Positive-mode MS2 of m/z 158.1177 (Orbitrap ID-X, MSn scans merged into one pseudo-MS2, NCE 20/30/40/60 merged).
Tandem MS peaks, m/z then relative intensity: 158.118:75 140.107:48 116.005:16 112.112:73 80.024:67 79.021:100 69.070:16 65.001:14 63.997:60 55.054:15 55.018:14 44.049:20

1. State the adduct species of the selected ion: [M+H]+
2. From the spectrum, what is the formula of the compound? C8H15NO2
3. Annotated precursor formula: C8H16NO2+
4. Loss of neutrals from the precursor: H2O (water) to 140.107, CH2O2 (formic acid (or H2O + CO)) to 112.112
5. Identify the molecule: 2,6-dimethylpiperidine-3-carboxylic acid
6. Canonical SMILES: CC1CCC(C(=O)O)C(C)N1
